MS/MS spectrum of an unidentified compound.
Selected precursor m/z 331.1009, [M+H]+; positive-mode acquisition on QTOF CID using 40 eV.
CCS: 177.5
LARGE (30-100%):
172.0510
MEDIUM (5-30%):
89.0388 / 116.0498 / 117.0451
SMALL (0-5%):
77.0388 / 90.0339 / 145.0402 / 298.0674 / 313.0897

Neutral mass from [M+H]+: 331.1009 - 1.0073 = 330.0936 Da.
Candidate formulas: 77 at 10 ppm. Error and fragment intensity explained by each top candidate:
C11H10N10O3 -0.3 ppm, 100%
C13H13F3N4O3 -1.1 ppm, 100%
C16H12F2N4O2 +2.4 ppm, 100%
No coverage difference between C16H12F2N4O2 and C11H10N10O3 was observed; formula = C16H12F2N4O2 (+2.4 ppm, RDBE 12).
Here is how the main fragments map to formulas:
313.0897 C16H11F2N4O+, loss of water (H2O)
298.0674 C15H8F2N4O+, loss of CH5O
172.0510 C9H6N3O+, loss of C7H7F2NO
Match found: C16H12F2N4O2 / COc1c(F)cc(NC(=O)c2cnn(-c3ccccc3)n2)cc1F
